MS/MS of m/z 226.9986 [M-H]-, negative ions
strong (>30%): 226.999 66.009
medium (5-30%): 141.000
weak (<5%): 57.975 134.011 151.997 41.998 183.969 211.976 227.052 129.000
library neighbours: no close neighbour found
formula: C5H4N6O3S
class: Aryl thioethers
groups: nitro, thioether
smiles: CSc1nc2nnc([N+](=O)[O-])c(=O)n2[nH]1
name: Riamilovir
instrument: Orbitrap ID-X
collision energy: NCE 20%
